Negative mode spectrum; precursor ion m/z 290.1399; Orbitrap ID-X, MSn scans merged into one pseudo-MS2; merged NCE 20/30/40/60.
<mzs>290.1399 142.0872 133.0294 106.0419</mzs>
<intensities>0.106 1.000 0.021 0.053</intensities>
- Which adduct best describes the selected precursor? [M-H]-
- Candidate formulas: C16H21NO4 (+0.4 ppm), C9H21N7O2S (-1.9 ppm), C11H22ClN5O2 (+3.3 ppm); 9 CHNOPSFCl formulas within 5 ppm
- Which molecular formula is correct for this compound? C16H21NO4
- Formula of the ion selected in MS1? C16H20NO4-
- Exercise: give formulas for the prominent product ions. 142.0872 C7H12NO2-, 106.0419 C7H6O-
- Give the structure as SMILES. COc1ccccc1CC(=O)N1CCC(CC(=O)O)CC1
